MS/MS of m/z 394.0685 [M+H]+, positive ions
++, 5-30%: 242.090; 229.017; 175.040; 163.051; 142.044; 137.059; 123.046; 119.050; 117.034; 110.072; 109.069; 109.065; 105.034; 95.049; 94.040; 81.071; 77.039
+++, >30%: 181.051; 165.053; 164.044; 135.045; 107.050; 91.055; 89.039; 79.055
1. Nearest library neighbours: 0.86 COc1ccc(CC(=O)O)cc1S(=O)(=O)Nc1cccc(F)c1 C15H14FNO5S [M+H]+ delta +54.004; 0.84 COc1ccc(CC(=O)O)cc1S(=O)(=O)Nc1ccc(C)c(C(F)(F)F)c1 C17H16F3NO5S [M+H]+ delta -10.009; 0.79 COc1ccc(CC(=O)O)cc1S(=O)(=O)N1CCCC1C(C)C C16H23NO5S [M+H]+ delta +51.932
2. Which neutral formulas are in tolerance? C14H14F3N3O5S (+1.5 ppm), C12H11N9O5S (+2.1 ppm), C16H21ClFNO3S2 (-5.9 ppm), C15H13FN5O5P (-6.6 ppm), C20H12FN3O3S (+7.3 ppm); 188 CHNOPSFCl formulas within 10 ppm
3. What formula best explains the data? C14H14F3N3O5S
4. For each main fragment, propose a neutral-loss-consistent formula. 164.044 C5H5F3N3+; 105.034 C7H5O+; 89.039 C7H5+
5. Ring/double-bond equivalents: 8
6. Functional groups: carboxylic acid, methoxy, sulfonamide, benzene ring, pyrazole, trifluoromethyl
7. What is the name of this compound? 2-(4-methoxy-3-{[1-methyl-3-(trifluoromethyl)-1H-pyrazol-4-yl]sulfamoyl}phenyl)acetic acid
8. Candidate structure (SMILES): COc1ccc(CC(=O)O)cc1S(=O)(=O)Nc1cn(C)nc1C(F)(F)F
9. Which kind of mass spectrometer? Bruker timsTOF Pro 2
10. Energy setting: 40 eV
11. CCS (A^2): 197.3
